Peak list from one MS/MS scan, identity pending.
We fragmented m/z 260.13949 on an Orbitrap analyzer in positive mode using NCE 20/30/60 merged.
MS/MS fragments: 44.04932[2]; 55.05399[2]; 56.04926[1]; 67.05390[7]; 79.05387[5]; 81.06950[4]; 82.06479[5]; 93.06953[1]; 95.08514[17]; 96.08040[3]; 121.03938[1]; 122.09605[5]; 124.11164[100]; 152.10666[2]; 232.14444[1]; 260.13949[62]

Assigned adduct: [M+H]+. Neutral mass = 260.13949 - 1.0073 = 259.1322 Da.
Elemental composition C14H17N3O2 (+0.5 ppm, RDBE 8), picked from 7 formulas within 5 ppm.
Peak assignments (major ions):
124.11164 C8H14N+, loss of C6H4N2O2
122.09605 C8H12N+, loss of C6H6N2O2
95.08514 C7H11+, loss of C7H7N3O2
82.06479 C5H8N+, loss of C9H10N2O2
81.06950 C6H9+, loss of C8H9N3O2
79.05387 C6H7+, loss of C8H11N3O2
67.05390 C5H7+, loss of C9H11N3O2
Proposed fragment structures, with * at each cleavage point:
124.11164 *C12CCCCC1NCC2
122.09605 *C12CCCCC1NCC2
It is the C14H17N3O2 compound drawn as c1cc(-c2noc(C34CCCCC3NCC4)n2)co1.
